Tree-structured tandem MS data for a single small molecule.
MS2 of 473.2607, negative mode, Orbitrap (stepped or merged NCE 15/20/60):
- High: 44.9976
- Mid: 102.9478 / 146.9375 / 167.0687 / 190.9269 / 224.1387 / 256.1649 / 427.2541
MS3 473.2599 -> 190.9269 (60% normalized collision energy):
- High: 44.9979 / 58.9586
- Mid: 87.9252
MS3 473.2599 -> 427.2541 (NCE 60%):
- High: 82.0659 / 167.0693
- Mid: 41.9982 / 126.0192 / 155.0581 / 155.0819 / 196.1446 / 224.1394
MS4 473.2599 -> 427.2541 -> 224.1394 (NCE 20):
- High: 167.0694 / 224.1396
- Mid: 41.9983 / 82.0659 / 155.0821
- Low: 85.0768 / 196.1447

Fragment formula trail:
C21H37N4O8- -(CH2O2)-> C20H35N4O6- -(C9H17NO4)-> C11H18N3O2-
- Identify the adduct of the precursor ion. [M+HCOO]-
- Which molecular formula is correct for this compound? C20H36N4O6
- SMILES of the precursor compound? CCC(C)C(NC(=O)N1CCN(C(=O)NC(C(=O)OC)C(C)CC)CC1)C(=O)OC
